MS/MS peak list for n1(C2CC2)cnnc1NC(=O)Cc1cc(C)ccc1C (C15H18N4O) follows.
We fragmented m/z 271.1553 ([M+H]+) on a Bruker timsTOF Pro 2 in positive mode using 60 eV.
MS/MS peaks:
77.0391 (224, C6H5+), 91.0546 (999, C7H7+), 103.0546 (224, C8H7+), 104.0623 (276, C8H8+), 115.0545 (129, C9H7+), 117.0702 (249, C9H9+), 119.0860 (903, C9H11+), 125.0824 (147, C5H9N4+)
CCS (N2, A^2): 160.7
